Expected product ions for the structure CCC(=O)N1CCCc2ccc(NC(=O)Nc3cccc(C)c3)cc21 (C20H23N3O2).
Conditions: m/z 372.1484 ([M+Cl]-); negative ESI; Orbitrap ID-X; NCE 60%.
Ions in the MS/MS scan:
147.0929 100 C9H11N2-
203.1193 55 C12H15N2O-
106.0662 50 C7H8N-
173.0725 6 C10H9N2O-
